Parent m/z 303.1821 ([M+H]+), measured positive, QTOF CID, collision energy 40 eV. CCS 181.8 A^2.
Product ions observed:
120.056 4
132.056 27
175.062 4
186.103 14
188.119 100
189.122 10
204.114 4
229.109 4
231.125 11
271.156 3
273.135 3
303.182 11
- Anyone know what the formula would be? C16H22N4O2
- Molecular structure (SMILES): COC(C)(C)c1nc(-c2ccc(N3CCCCC3)nc2)no1
